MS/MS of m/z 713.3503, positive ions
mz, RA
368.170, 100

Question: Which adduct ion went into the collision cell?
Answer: [2M+Na]+
Question: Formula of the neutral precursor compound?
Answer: C17H23N5O3
Question: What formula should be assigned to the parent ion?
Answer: C34H46N10NaO6+
Question: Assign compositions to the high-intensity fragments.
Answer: 368.170 C17H23N5NaO3+
Question: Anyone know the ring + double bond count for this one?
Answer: 9
Question: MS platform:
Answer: Bruker timsTOF Pro 2
Question: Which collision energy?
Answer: 20 eV
Question: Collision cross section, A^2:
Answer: 262.8
